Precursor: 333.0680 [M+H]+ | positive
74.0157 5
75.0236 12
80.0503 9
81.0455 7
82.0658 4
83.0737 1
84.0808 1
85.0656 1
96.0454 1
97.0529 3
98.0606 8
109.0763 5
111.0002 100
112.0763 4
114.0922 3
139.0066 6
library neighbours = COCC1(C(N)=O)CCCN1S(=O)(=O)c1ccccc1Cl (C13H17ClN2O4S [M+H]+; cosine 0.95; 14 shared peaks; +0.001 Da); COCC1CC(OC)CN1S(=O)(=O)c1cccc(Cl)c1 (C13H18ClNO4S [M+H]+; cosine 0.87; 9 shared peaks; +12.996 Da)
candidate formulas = C13H15Cl2FN4O (+0.1 ppm), C13H17ClN2O4S (+2.9 ppm), C12H16ClF3O5 (-9.4 ppm); 103 CHNOPSFCl formulas within 10 ppm
formula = C13H17ClN2O4S
fragments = 111.0002 C6H4Cl+, 80.0503 C5H6N+, 75.0236 C6H3+
groups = amide; methoxy; sulfonamide; benzene ring; pyrrolidine; aryl chloride
smiles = COCC1(C(N)=O)CCCN1S(=O)(=O)c1ccc(Cl)cc1
instrument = Bruker timsTOF Pro 2
collision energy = 60 eV
ccs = 168.7
